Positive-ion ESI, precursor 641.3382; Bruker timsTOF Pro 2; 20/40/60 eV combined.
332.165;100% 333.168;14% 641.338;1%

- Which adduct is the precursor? [2M+Na]+
- Deduce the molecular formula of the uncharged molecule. C17H24FNO3
